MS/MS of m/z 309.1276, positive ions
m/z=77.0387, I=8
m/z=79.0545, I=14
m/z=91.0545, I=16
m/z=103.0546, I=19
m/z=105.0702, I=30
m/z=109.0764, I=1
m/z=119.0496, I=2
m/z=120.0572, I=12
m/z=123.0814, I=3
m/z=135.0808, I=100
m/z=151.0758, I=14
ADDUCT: [M+H]+
NEUTRAL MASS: 308.1195
FORMULA: C15H20N2O3S
SMILES: CCc1nc(C)cn1S(=O)(=O)c1cc(C)c(OC)cc1C
INSTRUMENT: Bruker timsTOF Pro 2
COLLISION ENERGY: 40 eV
CCS: 171.1
